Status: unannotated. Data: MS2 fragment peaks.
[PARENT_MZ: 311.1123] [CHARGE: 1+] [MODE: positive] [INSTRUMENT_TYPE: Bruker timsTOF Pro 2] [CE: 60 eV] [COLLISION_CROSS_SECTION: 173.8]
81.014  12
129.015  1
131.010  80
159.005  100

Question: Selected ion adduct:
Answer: [M+H]+
Question: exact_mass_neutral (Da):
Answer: 310.1041
Question: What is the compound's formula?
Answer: C14H13F3N4O
Question: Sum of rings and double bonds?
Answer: 9
Question: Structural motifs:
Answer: amide; benzene ring; piperidine; aryl fluoride
Question: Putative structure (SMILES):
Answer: O=C(c1cc(F)c(F)cc1F)N1CCC(n2ccnn2)CC1
